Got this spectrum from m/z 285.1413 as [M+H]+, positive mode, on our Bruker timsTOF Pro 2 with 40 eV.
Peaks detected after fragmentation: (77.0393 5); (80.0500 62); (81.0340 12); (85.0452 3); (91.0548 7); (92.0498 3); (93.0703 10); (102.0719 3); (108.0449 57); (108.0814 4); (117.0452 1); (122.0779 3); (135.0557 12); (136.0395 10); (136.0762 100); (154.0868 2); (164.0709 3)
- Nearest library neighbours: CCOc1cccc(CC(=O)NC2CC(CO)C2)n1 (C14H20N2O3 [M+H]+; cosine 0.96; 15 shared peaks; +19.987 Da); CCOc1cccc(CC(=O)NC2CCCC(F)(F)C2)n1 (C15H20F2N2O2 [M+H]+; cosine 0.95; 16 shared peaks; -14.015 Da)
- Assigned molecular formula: C14H18F2N2O2
- Which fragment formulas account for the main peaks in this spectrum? 136.0762 C8H10NO+; 135.0557 C7H7N2O+; 108.0449 C6H6NO+; 81.0340 C5H5O+; 80.0500 C5H6N+
- Can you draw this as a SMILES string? CCOc1cccc(CC(=O)NC2CCCC2(F)F)n1
- Which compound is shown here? N-(2,2-difluorocyclopentyl)-2-(6-ethoxypyridin-2-yl)acetamide
